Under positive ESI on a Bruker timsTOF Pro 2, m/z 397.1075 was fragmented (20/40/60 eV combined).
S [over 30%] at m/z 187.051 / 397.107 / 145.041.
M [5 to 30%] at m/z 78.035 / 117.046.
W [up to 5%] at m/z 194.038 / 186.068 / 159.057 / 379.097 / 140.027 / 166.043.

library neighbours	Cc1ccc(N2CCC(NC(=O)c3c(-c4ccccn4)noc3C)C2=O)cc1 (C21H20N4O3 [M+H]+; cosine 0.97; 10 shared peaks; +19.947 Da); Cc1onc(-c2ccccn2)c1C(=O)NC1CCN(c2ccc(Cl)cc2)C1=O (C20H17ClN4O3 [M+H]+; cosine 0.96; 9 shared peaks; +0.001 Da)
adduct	[M+H]+
formula	C20H17ClN4O3
precursor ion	C20H18ClN4O3+
groups	amide; lactam; benzene ring; pyridine; aryl chloride
smiles	C1(NC(=O)c2c(-c3ccccn3)noc2C)CCN(c2cccc(Cl)c2)C1=O
name	N-[1-(3-chlorophenyl)-2-oxopyrrolidin-3-yl]-5-methyl-3-(pyridin-2-yl)-1,2-oxazole-4-carboxamide
